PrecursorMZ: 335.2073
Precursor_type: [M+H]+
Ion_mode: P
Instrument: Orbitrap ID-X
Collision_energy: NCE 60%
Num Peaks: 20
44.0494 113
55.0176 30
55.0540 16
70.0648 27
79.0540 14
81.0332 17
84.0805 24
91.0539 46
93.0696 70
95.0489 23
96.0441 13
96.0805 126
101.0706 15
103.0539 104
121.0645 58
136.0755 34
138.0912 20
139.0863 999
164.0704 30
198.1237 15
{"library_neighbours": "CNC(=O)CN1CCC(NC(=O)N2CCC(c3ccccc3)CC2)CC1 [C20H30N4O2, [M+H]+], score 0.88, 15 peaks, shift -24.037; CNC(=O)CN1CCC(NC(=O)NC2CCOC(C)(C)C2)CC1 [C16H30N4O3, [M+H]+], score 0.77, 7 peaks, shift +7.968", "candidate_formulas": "C15H28F2N4S (-0.8 ppm), C12H27ClN8O (+1.2 ppm), C17H26N4O3 (-1.4 ppm); 11 CHNOPSFCl formulas within 5 ppm", "formula": "C17H26N4O3", "precursor_ion": "C17H27N4O3+", "groups": "amide; tertiary amine; urea; piperidine; pyrrolidine; furan", "smiles": "CNC(=O)CN1CCC(NC(=O)N2CCC(c3ccco3)C2)CC1"}
